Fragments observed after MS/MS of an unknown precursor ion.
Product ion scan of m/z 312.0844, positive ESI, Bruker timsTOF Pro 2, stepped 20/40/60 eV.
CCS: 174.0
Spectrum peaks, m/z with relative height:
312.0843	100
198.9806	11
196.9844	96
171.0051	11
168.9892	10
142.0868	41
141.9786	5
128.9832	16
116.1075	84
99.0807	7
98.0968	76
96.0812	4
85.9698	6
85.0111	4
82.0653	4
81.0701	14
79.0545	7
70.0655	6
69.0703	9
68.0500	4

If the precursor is [M+H]+, then M = 312.0844 - 1.0073 = 311.0771 Da.
Of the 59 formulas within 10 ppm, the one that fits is C13H17N3O2S2 (+2.9 ppm, RDBE 7).
The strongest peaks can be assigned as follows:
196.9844 C7H5N2OS2+, loss of C6H13NO
171.0051 C6H7N2S2+, loss of C7H11NO2
168.9892 C6H5N2S2+, loss of C7H13NO2
142.0868 C7H12NO2+, loss of C6H6N2S2
116.1075 C6H14NO+, loss of C7H4N2OS2
98.0968 C6H12N+, loss of C7H6N2O2S2
81.0701 C6H9+, loss of C7H9N3O2S2
These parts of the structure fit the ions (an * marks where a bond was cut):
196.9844 *C(=O)Nc1nc2sc(C)cc2s1
171.0051 *Nc1nc2sc(C)cc2s1
168.9892 *Nc1nc2sc(C)cc2s1
142.0868 *C(=O)N1CCC(C(C)O)C1
Result: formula C13H17N3O2S2, SMILES Cc1cc2sc(NC(=O)N3CCC(C(C)O)C3)nc2s1
